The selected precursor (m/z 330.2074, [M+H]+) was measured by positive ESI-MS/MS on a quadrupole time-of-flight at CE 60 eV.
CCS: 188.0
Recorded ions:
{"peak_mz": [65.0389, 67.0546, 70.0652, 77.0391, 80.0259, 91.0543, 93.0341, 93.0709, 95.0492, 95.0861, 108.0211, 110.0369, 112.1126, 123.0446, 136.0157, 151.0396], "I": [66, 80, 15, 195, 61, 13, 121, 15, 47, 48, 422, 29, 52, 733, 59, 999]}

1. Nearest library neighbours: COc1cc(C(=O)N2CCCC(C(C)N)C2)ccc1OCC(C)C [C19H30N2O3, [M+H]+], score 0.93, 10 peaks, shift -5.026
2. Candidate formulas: C11H29FN5O3P (+2.8 ppm), C20H27NO3 (+3.1 ppm), C15H27F4NO2 (+7.1 ppm), C13H24FN7O2 (+7.8 ppm); 18 CHNOPSFCl formulas within 10 ppm
3. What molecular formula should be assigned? C20H27NO3
4. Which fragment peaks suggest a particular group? 77.0391 = phenyl
5. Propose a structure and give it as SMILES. COc1cc(C(=O)N2CCCC2C2CC2)ccc1OC1CCCC1
6. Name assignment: 1-[4-(cyclopentyloxy)-3-methoxybenzoyl]-2-cyclopropylpyrrolidine
